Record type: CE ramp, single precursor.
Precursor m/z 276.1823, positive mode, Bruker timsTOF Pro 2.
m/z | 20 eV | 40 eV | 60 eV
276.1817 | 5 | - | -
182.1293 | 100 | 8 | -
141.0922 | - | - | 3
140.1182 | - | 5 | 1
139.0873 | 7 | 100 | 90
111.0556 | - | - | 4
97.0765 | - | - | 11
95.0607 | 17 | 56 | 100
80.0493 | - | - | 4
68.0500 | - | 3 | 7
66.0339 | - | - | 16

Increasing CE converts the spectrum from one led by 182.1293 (C9H16N3O+) to one led by 95.0607 (C5H7N2+).
{"adduct": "[M+H]+", "fragments": "182.1293 C9H16N3O+; 139.0873 C7H11N2O+; 97.0765 C5H9N2+; 95.0607 C5H7N2+; 66.0339 C4H4N+", "formula": "C14H21N5O", "smiles": "Cc1nnc(C2CCCN(Cc3c[nH]nc3C)C2C)o1", "name": "(2S,3S)-2-methyl-3-(5-methyl-1,3,4-oxadiazol-2-yl)-1-[(3-methyl-1H-pyrazol-4-yl)methyl]piperidine"}
